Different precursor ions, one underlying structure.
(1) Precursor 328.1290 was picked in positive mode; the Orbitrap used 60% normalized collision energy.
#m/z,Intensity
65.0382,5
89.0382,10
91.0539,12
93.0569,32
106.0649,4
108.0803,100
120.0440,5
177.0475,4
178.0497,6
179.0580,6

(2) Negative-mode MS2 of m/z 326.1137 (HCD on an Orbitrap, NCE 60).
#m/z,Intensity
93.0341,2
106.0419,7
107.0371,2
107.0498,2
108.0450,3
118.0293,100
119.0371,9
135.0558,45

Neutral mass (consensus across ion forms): 327.1217 from 328.1290 as [M+H]+; 327.1210 from 326.1137 as [M-H]-
Which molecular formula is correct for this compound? C17H17N3O4. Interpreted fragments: from the [M-H]- precursor, 135.0558 C7H7N2O-, 119.0371 C7H5NO-, 118.0293 C7H4NO-. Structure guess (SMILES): C(=O)(O)COc1ccc(C=NNC(=O)Nc2ccc(C)cc2)cc1.
